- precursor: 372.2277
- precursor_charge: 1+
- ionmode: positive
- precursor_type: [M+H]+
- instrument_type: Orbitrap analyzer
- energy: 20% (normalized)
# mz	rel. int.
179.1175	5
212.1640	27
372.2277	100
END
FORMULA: C21H29N3O3
SMILES: Cc1nc2c(n1CCO)CCC(NC(=O)Cc1cccc(OC(C)C)c1)C2
